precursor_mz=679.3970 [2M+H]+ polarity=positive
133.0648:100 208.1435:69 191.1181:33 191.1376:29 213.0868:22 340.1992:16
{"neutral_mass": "339.1947", "formula": "C20H25N3O2", "fragments": "208.1435 C11H18N3O+, 191.1181 C11H15N2O+, 133.0648 C9H9O+", "rdbe": "10", "smiles": "CC(C)C(CNC(=O)NC1c2ccccc2CC1O)c1cccnc1", "instrument": "Bruker timsTOF Pro 2", "collision_energy": "60 eV", "ccs": "248.1"}
